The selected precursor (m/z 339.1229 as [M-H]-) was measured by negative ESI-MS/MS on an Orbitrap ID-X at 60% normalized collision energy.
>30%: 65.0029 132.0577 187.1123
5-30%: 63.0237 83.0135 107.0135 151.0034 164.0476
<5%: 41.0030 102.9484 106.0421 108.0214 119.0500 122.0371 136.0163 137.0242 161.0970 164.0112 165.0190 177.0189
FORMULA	C20H20O5
NAME	Licoflavanone
SMILES	CC(C)=CCc1cc(C2CC(=O)c3c(O)cc(O)cc3O2)ccc1O
MAIN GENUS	Glycyrrhiza
